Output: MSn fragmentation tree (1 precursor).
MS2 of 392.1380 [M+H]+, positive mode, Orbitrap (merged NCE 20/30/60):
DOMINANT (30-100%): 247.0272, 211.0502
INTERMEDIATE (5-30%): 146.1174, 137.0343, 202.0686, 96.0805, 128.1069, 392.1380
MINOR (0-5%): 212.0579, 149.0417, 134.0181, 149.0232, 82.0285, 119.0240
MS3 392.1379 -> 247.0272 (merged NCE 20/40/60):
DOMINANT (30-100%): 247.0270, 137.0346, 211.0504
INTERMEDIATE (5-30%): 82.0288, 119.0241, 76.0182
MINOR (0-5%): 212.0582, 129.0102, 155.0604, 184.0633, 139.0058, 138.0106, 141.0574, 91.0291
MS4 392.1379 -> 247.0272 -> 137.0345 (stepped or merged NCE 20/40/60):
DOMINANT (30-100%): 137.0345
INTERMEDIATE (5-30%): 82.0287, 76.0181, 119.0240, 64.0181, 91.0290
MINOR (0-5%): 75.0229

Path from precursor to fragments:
C19H23ClN3O4+ -(C7H15NO2)-> C12H8ClN2O2+ -(C6H3Cl)-> C6H5N2O2+
Best-fit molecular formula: C19H22ClN3O4
Identify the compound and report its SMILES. COCC1(O)CCN(C(=O)Nc2ccnc(Oc3ccccc3Cl)c2)CC1
